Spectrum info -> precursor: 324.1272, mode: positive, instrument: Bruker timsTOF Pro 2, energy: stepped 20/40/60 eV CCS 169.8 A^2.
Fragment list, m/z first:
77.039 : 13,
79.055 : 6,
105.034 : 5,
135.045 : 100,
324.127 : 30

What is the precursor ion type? [M+H]+. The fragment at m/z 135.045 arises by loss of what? C8H15NO2S. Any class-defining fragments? 77.039 = phenyl. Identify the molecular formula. C16H21NO4S. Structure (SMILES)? O=S1(=O)CCC2(CCCN(Cc3cccc4c3OCO4)C2)C1.
